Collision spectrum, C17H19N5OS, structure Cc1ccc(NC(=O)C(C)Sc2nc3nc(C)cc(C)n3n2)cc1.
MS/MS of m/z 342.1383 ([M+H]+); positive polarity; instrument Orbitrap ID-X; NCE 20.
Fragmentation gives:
tall (> 30 %) | 235.0646 [C10H11N4OS+]
medium (5–30 %) | 207.0697 [C9H11N4S+] / 221.0490 [C9H9N4OS+] / 342.1379 [C17H20N5OS+]
